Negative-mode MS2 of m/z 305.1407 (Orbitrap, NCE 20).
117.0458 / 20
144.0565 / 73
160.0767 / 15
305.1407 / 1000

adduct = [M-H]-
formula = C18H18N4O
fragments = 144.0565 C8H6N3-
smiles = Cc1cc(C)c(NC(=O)c2ccc(-n3cccn3)nc2)c(C)c1
